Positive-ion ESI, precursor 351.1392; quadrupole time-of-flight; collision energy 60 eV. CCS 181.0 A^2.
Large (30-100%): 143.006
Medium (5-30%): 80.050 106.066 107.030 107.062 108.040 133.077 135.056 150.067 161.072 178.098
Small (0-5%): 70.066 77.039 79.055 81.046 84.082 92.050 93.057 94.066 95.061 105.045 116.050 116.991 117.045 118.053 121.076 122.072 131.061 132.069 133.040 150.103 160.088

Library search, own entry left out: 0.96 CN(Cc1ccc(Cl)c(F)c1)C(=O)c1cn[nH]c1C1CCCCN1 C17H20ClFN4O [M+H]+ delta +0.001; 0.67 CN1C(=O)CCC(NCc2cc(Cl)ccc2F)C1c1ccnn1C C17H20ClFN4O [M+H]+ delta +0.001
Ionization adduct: [M+H]+
Neutral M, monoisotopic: 350.1310
Suggest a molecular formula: C17H20ClFN4O
Note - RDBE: 9
Output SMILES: CN(Cc1ccc(F)cc1Cl)C(=O)c1cn[nH]c1C1CCCCN1
What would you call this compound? N-[(2-chloro-4-fluorophenyl)methyl]-N-methyl-5-(piperidin-2-yl)-1H-pyrazole-4-carboxamide
